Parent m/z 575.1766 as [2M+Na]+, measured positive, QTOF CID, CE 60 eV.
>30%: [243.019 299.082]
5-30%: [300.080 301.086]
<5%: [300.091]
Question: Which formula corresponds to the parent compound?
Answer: C14H16N2O2S
